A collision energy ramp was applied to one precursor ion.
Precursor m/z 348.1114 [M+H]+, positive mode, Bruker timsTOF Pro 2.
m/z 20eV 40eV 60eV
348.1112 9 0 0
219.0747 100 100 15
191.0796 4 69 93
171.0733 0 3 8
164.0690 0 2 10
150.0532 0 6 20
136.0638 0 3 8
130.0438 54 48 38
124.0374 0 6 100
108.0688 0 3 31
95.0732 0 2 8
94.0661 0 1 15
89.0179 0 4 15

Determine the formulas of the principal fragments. 219.0747 C9H10F3N2O+, 191.0796 C8H10F3N2+, 130.0438 C4H8N3S+
Elemental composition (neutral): C13H16F3N5OS
Q: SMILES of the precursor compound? Cc1nnc(N(C)C(=O)Cc2c(C)nn(CC(F)(F)F)c2C)s1
